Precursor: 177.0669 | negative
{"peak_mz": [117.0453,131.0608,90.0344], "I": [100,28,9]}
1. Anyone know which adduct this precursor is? [M-H]-
2. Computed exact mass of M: 178.0742
3. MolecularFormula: C9H10N2O2
4. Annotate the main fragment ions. 131.0608 C8H7N2-; 117.0453 C7H5N2-; 90.0344 C6H4N-
5. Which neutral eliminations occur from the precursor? CH2O2 (formic acid (or H2O + CO)) to 131.0608
6. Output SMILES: O=C(O)C1CCc2ncncc2C1
7. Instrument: Orbitrap ID-X
8. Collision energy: NCE 60%
